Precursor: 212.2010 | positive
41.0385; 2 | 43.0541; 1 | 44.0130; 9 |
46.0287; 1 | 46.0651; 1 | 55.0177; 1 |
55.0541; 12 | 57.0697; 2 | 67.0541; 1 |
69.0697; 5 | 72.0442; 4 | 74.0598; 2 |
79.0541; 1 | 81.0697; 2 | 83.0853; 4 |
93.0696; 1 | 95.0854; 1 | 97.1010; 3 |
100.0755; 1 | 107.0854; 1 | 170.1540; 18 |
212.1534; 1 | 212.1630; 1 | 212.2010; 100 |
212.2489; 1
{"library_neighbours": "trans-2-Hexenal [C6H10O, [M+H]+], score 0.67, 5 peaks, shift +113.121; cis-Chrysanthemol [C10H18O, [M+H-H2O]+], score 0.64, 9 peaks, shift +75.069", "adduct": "[M+H]+", "candidate_formulas": "C13H25NO (+0.5 ppm)", "formula": "C13H25NO", "fragments": "170.1540 C10H20NO+, 97.1010 C7H13+, 83.0853 C6H11+, 72.0442 C3H6NO+, 69.0697 C5H9+, 55.0541 C4H7+, 44.0130 CH2NO+", "smiles": "CCNC(=O)C1CC(C)CCC1C(C)C", "name": "Ethyl menthane carboxamide", "instrument": "Orbitrap ID-X, MSn scans merged into one pseudo-MS2", "collision_energy": "merged NCE 15/20/40/45/60"}
